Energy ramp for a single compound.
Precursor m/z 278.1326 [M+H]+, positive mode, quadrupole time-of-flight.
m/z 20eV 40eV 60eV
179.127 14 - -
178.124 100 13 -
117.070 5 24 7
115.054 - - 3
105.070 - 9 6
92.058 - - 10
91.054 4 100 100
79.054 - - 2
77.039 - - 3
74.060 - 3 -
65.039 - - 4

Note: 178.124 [C11H16NO+] is the top peak at low CE, replaced by 91.054 [C7H7+] once the energy is high.
{"formula": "C14H19N3OS", "smiles": "Cc1nnc(CN(C)C(CO)Cc2ccccc2)s1"}
